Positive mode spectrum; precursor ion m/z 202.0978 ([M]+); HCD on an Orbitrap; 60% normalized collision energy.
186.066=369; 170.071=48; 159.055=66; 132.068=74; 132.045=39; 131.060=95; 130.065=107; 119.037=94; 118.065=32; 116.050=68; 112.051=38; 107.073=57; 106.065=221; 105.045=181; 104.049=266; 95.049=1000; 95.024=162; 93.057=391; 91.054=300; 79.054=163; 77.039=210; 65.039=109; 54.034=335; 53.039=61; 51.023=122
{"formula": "C11H12N3O+", "class": "Pyridazines and derivatives", "name": "amezinium", "smiles": "COc1cc(N)cn[n+]1-c1ccccc1"}
